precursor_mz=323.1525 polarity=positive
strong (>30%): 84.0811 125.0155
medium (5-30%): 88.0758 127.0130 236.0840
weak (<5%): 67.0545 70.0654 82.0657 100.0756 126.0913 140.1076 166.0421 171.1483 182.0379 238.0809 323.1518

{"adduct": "[M+H]+", "candidate_formulas": "C17H23ClN2O2 (+1.3 ppm), C18H26OS2 (+8.4 ppm), C13H27N2O3PS (-8.6 ppm), C14H27ClN2O2S (-9.2 ppm); 39 CHNOPSFCl formulas within 10 ppm", "formula": "C17H23ClN2O2", "fragments": "236.0840 C13H15ClNO+, 125.0155 C7H6Cl+, 84.0811 C5H10N+", "neutral_losses": "C4H9NO (morpholine) to 236.0840", "groups": "amide; tertiary amine; benzene ring; piperidine; morpholine; aryl chloride", "smiles": "N1(C(=O)Cc2ccc(Cl)cc2)CCC(N2CCOCC2)CC1", "instrument": "Bruker timsTOF Pro 2", "collision_energy": "40 eV", "ccs": "167.8"}
